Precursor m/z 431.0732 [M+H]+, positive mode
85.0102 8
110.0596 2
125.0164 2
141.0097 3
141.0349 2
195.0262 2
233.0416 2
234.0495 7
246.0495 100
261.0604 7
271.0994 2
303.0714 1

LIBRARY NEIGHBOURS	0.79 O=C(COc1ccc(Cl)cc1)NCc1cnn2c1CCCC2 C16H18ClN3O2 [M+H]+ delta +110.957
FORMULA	C20H16ClFN4O2S
FRAGMENTS	261.0604 C12H10FN4S+, 246.0495 C12H9FN3S+, 234.0495 C11H9FN3S+
SMILES	O=C(COc1ccc(Cl)cc1)NCCc1csc2nc(-c3ccc(F)cc3)nn12
INSTRUMENT	Orbitrap ID-X
COLLISION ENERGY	NCE 45%
